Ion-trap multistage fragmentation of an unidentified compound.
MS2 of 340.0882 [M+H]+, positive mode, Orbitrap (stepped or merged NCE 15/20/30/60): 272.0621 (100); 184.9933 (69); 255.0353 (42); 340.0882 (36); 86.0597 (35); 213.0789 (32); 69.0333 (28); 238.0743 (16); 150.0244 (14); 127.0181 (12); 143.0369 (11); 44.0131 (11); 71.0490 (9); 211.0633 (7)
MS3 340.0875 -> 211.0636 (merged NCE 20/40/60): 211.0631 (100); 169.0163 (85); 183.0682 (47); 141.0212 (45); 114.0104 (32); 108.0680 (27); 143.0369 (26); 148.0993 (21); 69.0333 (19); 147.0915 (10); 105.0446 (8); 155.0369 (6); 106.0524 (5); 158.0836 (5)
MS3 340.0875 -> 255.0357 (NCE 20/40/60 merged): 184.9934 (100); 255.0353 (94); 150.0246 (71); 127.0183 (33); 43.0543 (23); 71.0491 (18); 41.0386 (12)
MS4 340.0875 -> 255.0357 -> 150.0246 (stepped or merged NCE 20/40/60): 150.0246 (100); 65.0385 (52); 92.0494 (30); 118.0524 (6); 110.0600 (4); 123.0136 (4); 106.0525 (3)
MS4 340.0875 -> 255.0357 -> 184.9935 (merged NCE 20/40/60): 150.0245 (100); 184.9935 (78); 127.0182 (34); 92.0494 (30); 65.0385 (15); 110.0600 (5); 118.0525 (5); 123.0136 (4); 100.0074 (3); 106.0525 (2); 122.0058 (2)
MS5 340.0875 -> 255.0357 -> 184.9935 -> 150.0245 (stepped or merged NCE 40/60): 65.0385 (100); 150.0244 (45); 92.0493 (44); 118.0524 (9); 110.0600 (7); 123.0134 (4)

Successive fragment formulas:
C15H19ClN3O2S+ -(C5H7NOS)-> C10H12ClN2O+
C15H19ClN3O2S+ -(C4H7NO)-> C11H12ClN2OS+ -(C4H6ClO)-> C7H6N2S+
C15H19ClN3O2S+ -(C4H7NO)-> C11H12ClN2OS+ -(C4H6O)-> C7H6ClN2S+ -(Cl)-> C7H6N2S+
- Provide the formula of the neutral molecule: C15H18ClN3O2S
- Propose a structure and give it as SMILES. C1CC1C(=O)NC(=S)Nc1cc(NC(=O)CCC)ccc1Cl
